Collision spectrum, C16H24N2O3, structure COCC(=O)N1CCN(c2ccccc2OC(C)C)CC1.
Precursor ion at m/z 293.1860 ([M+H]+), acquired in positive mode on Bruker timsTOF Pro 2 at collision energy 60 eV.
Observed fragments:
65.039  12 [C5H5+] | 70.065  10 [C4H8N+] | 77.039  18 [C6H5+] | 79.055  9 [C6H7+] | 80.049  13 [C5H6N+] | 91.055  30 [C7H7+] | 92.050  13 [C6H6N+] | 93.034  26 [C6H5O+] | 98.061  9 [C5H8NO+] | 104.050  10 [C7H6N+] | 106.066  12 [C7H8N+] | 108.081  8 [C7H10N+] | 118.065  14 [C8H8N+] | 120.045  100 [C7H6NO+] | 122.060  11 [C7H8NO+] | 132.045  29 [C8H6NO+] | 134.060  16 [C8H8NO+] | 136.076  41 [C8H10NO+] | 146.061  14 [C9H8NO+] | 148.077  16 [C9H10NO+]
